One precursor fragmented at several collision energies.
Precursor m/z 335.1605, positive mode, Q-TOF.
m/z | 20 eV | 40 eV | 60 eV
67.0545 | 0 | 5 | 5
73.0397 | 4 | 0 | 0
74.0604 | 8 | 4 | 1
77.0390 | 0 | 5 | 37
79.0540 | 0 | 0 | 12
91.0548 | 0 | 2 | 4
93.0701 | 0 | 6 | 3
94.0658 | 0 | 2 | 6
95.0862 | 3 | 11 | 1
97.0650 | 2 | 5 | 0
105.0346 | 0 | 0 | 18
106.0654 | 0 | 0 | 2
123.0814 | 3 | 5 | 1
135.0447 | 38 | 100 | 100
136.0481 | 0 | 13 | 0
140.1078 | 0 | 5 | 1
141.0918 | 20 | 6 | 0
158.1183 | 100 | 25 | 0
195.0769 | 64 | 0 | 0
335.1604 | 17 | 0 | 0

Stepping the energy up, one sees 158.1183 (C8H16NO2+) lose its lead to 135.0447 (C8H7O2+).
ADDUCT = [M+H]+
FRAGMENTS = 195.0769 C9H11N2O3+, 158.1183 C8H16NO2+, 141.0918 C8H13O2+, 135.0447 C8H7O2+, 105.0346 C7H5O+, 95.0862 C7H11+, 79.0540 C6H7+, 77.0390 C6H5+
FORMULA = C17H22N2O5
SMILES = c1(CNC(=O)NC2CCOC3(CCOC3)C2)ccc2c(c1)OCO2
NAME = 3-[(1,3-dioxaindan-5-yl)methyl]-1-{2,6-dioxaspiro[4.5]decan-9-yl}urea
